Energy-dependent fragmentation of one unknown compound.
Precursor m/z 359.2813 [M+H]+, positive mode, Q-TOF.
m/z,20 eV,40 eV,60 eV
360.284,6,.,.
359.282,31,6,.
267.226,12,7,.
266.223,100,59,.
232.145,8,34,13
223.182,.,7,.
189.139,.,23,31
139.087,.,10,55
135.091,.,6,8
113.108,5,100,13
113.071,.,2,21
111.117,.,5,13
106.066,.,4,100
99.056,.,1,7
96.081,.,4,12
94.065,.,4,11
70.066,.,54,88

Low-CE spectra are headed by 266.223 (C15H28N3O+); high-CE spectra are headed by 106.066 (C7H8N+).
1. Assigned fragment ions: 266.223 C15H28N3O+, 232.145 C13H18N3O+, 189.139 C12H17N2+, 139.087 C7H11N2O+, 113.108 C6H13N2+, 113.071 C5H9N2O+, 111.117 C8H15+, 106.066 C7H8N+
2. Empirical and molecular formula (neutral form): C21H34N4O
3. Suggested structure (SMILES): CC1CCCC(C)C1NC(=O)NC1CCN(CCc2ccncc2)CC1
